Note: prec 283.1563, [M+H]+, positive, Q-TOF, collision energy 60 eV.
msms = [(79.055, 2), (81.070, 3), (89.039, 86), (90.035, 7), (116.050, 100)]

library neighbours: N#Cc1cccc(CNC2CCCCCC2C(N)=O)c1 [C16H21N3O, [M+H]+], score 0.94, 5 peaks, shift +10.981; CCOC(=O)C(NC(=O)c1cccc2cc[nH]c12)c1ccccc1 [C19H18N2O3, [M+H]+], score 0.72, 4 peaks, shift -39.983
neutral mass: 282.1481
formula: C16H18N4O
fragments: 116.050 C8H6N+; 89.039 C7H5+
groups: nitrile; benzene ring
name: 3-{[(5-cyclohexyl-1,3,4-oxadiazol-2-yl)amino]methyl}benzonitrile
smiles: N#Cc1cccc(CNc2nnc(C3CCCCC3)o2)c1
